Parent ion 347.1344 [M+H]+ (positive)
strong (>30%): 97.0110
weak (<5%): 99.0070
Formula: C17H19FN4OS
Fragments: 97.0110 C5H5S+
Smiles: CN(CC1CC(F)CN1Cc1cccs1)C(=O)c1c[nH]c(C#N)c1
Instrument: Bruker timsTOF Pro 2
Collision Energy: 40 eV
Ccs: 181.5
